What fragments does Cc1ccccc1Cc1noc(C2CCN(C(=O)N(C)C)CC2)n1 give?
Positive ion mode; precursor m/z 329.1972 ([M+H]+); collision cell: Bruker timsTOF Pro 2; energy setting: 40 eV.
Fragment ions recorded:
Strong [over 30%]: 105.0705 [C8H9+] 173.0714 [C10H9N2O+] 147.0924 [C9H11N2+]
Medium [5 to 30%]: 158.0483 [C9H6N2O+] 72.0452 [C3H6NO+] 112.0762 [C6H10NO+] 84.0817 [C5H10N+] 146.0611
CCS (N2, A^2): 173.2
